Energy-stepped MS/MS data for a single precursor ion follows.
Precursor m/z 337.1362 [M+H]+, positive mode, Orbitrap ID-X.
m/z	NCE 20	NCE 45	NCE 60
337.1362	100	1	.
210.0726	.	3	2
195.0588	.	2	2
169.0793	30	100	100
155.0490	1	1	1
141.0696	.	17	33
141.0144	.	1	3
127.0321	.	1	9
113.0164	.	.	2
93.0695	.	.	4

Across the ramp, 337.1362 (C20H21N2OS+) is the base peak at the low end and 169.0793 (C8H13N2S+) at the high end.
fragments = 169.0793 C8H13N2S+; 141.0696 C11H9+
formula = C20H20N2OS
smiles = CC1CCc2nc(NC(=O)Cc3cccc4ccccc34)sc2C1
